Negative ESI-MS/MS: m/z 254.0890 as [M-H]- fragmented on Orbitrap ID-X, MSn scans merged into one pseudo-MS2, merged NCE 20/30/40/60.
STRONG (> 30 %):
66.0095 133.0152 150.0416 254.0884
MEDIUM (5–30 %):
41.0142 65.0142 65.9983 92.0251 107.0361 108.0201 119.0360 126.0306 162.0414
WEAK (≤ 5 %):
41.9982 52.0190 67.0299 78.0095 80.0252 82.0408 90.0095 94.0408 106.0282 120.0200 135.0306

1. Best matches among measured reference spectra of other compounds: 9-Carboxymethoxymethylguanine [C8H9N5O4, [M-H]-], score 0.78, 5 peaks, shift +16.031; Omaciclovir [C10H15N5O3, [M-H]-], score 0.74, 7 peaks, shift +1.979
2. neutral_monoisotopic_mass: 255.0968
3. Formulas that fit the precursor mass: C9H13N5O4 (-1.9 ppm), C8H17NO8 (+3.4 ppm), C10H14FN5S (+3.5 ppm); 7 CHNOPSFCl formulas within 5 ppm
4. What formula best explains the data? C9H13N5O4
5. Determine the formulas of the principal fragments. 150.0416 C5H4N5O-; 133.0152 C5HN4O-; 119.0360 C5H3N4-
6. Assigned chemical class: Organoheterocyclic compounds > Imidazopyrimidines > Purines and purine derivatives
7. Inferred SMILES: Nc1nc(=O)c2ncn(COC(CO)CO)c2[nH]1
8. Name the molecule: Ganciclovir
9. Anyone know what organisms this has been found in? Homo sapiens, Acremonium persicinum
